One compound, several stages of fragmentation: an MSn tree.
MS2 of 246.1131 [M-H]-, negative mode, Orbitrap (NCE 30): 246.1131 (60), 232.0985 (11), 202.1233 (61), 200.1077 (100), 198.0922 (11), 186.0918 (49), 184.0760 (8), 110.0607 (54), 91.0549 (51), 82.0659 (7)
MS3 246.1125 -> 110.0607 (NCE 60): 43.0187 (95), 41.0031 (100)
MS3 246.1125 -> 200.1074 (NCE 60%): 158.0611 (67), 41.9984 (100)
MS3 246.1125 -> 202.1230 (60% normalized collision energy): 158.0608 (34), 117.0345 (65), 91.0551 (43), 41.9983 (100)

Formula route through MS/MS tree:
C14H16NO3- -(C8H8O2)-> C6H8NO-
C14H16NO3- -(CH2O2)-> C13H14NO-
C14H16NO3- -(CO2)-> C13H16NO-
{"formula": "C14H17NO3", "smiles": "c1cccc(C)c1C(=O)N1CCCCC1C(=O)O", "name": "1-(2-METHYLBENZOYL)PIPERIDINE-2-CARBOXYLIC ACID"}
